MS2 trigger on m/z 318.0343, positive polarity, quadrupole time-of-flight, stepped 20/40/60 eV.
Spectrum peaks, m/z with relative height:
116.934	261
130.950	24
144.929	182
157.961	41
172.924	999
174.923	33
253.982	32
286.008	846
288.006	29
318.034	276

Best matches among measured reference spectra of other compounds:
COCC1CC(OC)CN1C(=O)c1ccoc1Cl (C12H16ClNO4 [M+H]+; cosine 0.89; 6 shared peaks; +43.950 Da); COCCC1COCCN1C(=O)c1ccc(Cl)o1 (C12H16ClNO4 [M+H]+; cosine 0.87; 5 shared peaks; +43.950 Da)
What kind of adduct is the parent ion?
[M+H]+
Composition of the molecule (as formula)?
C12H16BrNO4
The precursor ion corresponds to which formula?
C12H17BrNO4+
Q: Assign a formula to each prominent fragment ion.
286.008 C11H13BrNO3+; 172.924 C5H2BrO2+; 157.961 C5H5BrN+; 144.929 C4H2BrO+; 116.934 C3H2Br+
Neutral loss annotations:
CH4O (methanol) to 286.008
Proposed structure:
COCC1CC(OC)CN1C(=O)c1coc(Br)c1
